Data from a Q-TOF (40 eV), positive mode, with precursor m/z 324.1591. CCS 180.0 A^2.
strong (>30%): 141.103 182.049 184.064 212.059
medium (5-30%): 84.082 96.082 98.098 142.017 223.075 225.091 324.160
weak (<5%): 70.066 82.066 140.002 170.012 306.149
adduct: [M+H]+
precursor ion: C15H23ClN5O+
formula: C15H22ClN5O
smiles: C1CCCN1c1ncc(Cl)c(C(=O)NCC2CCN(C)C2)n1
